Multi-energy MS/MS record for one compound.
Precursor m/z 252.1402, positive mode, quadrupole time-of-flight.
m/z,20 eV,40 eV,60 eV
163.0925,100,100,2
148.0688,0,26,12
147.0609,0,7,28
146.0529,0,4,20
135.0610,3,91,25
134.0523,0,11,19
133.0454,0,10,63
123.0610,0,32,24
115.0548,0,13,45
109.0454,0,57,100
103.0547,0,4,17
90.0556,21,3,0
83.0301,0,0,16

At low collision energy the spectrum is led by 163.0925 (C11H12F+); at high energy, 109.0454 (C7H6F+) takes over.
adduct: [M+H]+
fragments: 163.0925 C11H12F+, 148.0688 C10H9F+, 147.0609 C10H8F+, 146.0529 C10H7F+, 135.0610 C9H8F+, 133.0454 C9H6F+, 123.0610 C8H8F+, 115.0548 C9H7+
formula: C14H18FNO2
smiles: COCC(=O)NC1c2cccc(F)c2CCC1C
name: N-(5-fluoro-2-methyl-1,2,3,4-tetrahydronaphthalen-1-yl)-2-methoxyacetamide
